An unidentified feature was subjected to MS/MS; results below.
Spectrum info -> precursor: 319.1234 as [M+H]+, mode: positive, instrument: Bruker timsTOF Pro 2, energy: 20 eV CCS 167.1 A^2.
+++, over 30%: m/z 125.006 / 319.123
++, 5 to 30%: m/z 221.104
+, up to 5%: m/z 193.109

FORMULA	C15H18N4O2S
GROUPS	amide; methoxy; piperazine; thiophene; pyrimidine
SMILES	COc1ccnc(N2CCN(C(=O)c3ccc(C)s3)CC2)n1
